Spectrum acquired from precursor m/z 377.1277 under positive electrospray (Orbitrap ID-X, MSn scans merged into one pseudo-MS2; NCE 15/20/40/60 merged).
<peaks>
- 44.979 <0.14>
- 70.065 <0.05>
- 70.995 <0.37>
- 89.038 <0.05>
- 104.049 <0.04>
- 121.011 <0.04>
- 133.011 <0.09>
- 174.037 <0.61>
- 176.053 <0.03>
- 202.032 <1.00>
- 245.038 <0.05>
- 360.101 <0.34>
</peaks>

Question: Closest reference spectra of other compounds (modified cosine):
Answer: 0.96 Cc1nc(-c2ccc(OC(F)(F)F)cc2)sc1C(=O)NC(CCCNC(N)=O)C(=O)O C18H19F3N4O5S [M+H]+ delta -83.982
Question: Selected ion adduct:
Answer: [M+H]+
Question: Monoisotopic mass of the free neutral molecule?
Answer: 376.1205
Question: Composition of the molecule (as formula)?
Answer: C17H20N4O4S
Question: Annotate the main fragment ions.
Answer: 360.101 C17H18N3O4S+, 245.038 C12H9N2O2S+, 202.032 C11H8NOS+, 174.037 C10H8NS+, 70.065 C4H8N+
Question: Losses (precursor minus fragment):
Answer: H3N (ammonia) to 360.101
Question: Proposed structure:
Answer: Cc1nc(-c2ccccc2)sc1C(=O)NC(CCCNC(N)=O)C(=O)O
Question: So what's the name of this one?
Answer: EiM08-03954
